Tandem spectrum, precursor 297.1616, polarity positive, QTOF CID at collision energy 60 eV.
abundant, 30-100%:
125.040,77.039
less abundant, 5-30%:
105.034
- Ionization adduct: [M+H]+
- Formulas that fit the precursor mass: C16H25O3P (+0.6 ppm), C15H21FN2O3 (+2.4 ppm), C23H20 (-7.4 ppm); 25 CHNOPSFCl formulas within 10 ppm
- Molecular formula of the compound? C15H21FN2O3
- What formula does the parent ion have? C15H22FN2O3+
- Main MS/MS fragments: 125.040 C7H6FO+; 105.034 C7H5O+
- Resolved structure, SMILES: CCOc1ccc(CN2CCCC(O)(C(N)=O)C2)cc1F
